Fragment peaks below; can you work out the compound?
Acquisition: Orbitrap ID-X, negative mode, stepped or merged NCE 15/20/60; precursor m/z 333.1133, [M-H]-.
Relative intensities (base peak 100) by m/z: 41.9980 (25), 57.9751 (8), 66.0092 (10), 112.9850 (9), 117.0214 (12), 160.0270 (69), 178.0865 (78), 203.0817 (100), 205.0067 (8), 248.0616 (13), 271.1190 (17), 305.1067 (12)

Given [M-H]-, one obtains M = 333.1133 + 1.0073 = 334.1206 Da.
Tolerance 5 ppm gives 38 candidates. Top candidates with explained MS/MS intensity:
C12H20FN4O4P -0.1 ppm, 91%
C11H16F2N6O4 +1.4 ppm, 81%
C14H18N6O2S -1.9 ppm, 95%
C16H19ClN4O2 +2.8 ppm, 86%
C15H19N4O3P +3.3 ppm, 86%
C14H18N6O2S is favoured by the fragmentation data (-1.9 ppm; RDBE 9).
The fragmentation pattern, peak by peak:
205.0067 C9H5N2O2S-, loss of C5H12N4
178.0865 C10H12NO2-, loss of C4H5N5S
66.0092 C2N3-, loss of C12H17N3O2S
57.9751 CNS-, loss of C13H17N5O2
41.9980 CNO-, loss of C13H17N5OS; cyanate
Annotation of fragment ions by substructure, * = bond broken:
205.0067 *COc1ccc(C(=O)NC(=S)N*)cc1
178.0865 *NC(=O)c1ccc(OCCC)cc1
Taken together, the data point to CCCOc1ccc(C(=O)NC(=S)Nc2nnn(CC)n2)cc1 (C14H18N6O2S).
